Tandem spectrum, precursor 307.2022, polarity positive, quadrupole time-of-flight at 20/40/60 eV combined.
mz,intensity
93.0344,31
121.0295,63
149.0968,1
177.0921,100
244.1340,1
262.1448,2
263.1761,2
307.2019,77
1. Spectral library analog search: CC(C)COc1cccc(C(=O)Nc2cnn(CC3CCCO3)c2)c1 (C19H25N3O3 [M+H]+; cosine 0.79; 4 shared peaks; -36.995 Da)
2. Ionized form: [M+H]+
3. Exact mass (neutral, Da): 306.1943
4. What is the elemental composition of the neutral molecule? C17H26N2O3
5. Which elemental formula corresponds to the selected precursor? C17H27N2O3+
6. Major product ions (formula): 177.0921 C11H13O2+, 121.0295 C7H5O2+, 93.0344 C6H5O+
7. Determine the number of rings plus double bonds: 6
8. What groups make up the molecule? amide; alcohol; tertiary amine; benzene ring; pyrrolidine
9. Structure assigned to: (3S,4S)-4-(dimethylamino)-1-[3-(2-methylpropoxy)benzoyl]pyrrolidin-3-ol
10. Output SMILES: CC(C)COc1cccc(C(=O)N2CC(O)C(N(C)C)C2)c1
